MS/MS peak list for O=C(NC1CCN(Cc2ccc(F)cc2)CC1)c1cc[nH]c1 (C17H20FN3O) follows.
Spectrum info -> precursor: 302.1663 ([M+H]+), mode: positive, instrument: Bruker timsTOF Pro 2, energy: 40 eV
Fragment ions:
83.030:29 94.029:871 109.045:999 192.119:231 209.145:28
